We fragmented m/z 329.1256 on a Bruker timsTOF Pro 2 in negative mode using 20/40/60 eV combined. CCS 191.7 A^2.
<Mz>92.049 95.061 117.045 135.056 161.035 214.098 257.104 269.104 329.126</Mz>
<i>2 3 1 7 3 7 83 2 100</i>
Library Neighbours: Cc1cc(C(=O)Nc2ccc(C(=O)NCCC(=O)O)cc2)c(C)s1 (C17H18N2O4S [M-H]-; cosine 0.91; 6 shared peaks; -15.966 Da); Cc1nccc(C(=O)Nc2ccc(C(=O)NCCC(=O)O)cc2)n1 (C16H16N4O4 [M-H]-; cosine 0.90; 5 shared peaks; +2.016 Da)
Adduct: [M-H]-
Candidate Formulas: C16H18N4O4 (+0.2 ppm), C11H19ClN8O2 (+2.8 ppm), C19H17F3N2 (-4.6 ppm), C8H23ClN8O2S (-7.4 ppm); 56 CHNOPSFCl formulas within 10 ppm
Formula: C16H18N4O4
Smiles: c1cc(NC(=O)c2cnn(C)c2C)ccc1C(=O)NCCC(=O)O
